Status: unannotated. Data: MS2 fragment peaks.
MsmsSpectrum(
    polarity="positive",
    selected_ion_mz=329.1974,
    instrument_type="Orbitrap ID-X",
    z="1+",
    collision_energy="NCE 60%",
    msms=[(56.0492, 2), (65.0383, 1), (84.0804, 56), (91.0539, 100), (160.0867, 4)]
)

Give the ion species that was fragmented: [M+H]+
Mass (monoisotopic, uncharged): 328.1899
Which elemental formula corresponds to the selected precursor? C18H25N4O2+
Hallmark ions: 91.0539 = benzyl/tropylium; 84.0804 = tetrahydropyridinium (piperidine type)
Deduce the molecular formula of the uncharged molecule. C18H24N4O2
How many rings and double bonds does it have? 9
Structural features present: amide; methoxy; benzene ring; piperidine
Report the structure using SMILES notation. COCCC(=O)N1CCCCC1c1nncn1Cc1ccccc1
Compound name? 1-[2-(4-BENZYL-4H-1,2,4-TRIAZOL-3-YL)PIPERIDIN-1-YL]-3-METHOXYPROPAN-1-ONE
